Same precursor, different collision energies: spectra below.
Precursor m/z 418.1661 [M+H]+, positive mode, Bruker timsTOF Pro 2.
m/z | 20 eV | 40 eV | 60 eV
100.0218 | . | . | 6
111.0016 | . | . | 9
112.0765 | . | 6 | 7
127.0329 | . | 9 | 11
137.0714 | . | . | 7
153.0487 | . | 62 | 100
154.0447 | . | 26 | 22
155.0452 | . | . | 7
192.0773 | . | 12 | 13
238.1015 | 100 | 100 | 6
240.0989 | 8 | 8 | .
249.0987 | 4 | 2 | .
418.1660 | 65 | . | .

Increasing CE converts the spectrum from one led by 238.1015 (C11H16N3OS+) to one led by 153.0487 (C7H9N2S+).
- Peak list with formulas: 238.1015 C11H16N3OS+; 192.0773 C9H10N3O2+; 154.0447 C6H8N3S+; 153.0487 C7H9N2S+; 127.0329 C5H7N2S+
- Elemental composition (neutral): C18H23N7O3S
- Identity: 1,3-dimethyl-7-{4-oxo-4-[4-(1,3-thiazol-2-yl)piperazin-1-yl]butyl}-2,3,6,7-tetrahydro-1H-purine-2,6-dione
- Assigned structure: Cn1c(=O)c2c(ncn2CCCC(=O)N2CCN(c3nccs3)CC2)n(C)c1=O
